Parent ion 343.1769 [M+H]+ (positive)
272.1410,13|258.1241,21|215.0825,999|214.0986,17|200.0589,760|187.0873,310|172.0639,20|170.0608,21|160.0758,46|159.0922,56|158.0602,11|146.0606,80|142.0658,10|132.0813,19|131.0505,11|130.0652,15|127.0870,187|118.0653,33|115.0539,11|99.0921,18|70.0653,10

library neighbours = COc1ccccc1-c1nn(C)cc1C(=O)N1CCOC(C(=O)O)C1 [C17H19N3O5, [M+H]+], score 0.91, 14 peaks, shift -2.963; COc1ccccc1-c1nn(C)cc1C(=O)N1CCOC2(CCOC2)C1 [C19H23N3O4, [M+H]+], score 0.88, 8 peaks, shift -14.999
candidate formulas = C18H22N4O3 (+1.3 ppm), C10H26N6O5S (+3.2 ppm), C14H28ClFN2O4 (-7.4 ppm), C16H29F3S2 (+9.8 ppm); 49 CHNOPSFCl formulas within 10 ppm
formula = C18H22N4O3
precursor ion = C18H23N4O3+
fragments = 215.0825 C12H11N2O2+; 200.0589 C11H8N2O2+; 187.0873 C11H11N2O+; 159.0922 C10H11N2+; 127.0870 C6H11N2O+
smiles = COc1ccccc1-c1nn(C)cc1C(=O)N1CCN(C)C(=O)C1C
instrument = Bruker timsTOF Pro 2
collision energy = 40 eV
ccs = 182.0
